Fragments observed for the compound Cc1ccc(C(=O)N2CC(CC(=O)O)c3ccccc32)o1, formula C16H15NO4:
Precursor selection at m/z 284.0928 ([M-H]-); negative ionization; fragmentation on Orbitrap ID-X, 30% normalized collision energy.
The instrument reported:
41.003|5 C2HO-
81.034|84 C5H5O-
116.050|39 C8H6N-
123.045|29 C7H7O2-
158.061|21 C10H8NO-
198.092|5 C13H12NO-
240.102|100 C15H14NO2-
284.092|7 C16H14NO4-
